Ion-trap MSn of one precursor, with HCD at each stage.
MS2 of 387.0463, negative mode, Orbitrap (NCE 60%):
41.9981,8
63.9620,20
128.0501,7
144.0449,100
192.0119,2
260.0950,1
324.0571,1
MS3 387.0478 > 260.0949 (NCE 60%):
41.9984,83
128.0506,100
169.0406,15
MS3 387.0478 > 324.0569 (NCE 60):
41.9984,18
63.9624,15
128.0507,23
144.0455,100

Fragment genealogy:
C18H15N2O4S2- -(CH3OS)-> C17H12N2O3S-
Question: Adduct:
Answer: [M-H]-
Question: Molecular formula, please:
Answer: C18H16N2O4S2
Question: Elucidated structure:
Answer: C[S+]([O-])Cc1cccc(C(=O)NS(=O)(=O)c2cccc3ncccc23)c1
